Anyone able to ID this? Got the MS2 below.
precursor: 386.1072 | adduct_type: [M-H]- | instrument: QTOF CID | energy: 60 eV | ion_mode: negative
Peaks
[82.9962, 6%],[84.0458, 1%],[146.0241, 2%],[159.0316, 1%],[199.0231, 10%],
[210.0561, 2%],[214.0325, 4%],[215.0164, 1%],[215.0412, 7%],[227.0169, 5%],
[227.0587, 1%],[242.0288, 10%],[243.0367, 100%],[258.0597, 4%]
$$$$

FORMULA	C20H21NO5S
SMILES	s1cccc1C1c2cc(OC)c(OC)cc2CCN1C(=O)C1CC1C(=O)O
